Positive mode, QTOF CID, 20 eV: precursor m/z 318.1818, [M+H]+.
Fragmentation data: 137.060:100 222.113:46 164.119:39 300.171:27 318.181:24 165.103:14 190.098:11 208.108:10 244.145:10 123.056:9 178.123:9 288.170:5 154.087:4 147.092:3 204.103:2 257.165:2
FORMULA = C17H23N3O3
SMILES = CCc1oc(C(=O)NC2CCOC2c2cnn(CC)c2)cc1C
